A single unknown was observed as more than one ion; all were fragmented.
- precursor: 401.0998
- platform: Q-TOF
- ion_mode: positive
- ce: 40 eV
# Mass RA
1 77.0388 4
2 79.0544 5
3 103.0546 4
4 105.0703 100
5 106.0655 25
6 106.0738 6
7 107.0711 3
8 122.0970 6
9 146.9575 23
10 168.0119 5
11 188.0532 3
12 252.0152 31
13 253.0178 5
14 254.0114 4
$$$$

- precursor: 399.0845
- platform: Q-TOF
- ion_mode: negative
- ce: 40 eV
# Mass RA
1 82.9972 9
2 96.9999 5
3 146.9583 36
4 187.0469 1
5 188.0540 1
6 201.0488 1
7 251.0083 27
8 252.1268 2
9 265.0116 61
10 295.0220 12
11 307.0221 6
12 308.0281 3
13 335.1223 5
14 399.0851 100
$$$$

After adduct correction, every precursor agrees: 400.0925 from 401.0998 as [M+H]+, 400.0918 from 399.0845 as [M-H]-.
formula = C20H20N2O3S2
fragments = from the [M-H]- precursor, 308.0281 C13H12N2O3S2-; 307.0221 C13H11N2O3S2-; 251.0083 C11H9NO2S2-; 146.9583 C4H3O2S2-; 82.9972 C4H3S-
smiles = c1cc(CC(=O)NCCc2ccccc2)ccc1NS(=O)(=O)c1cccs1
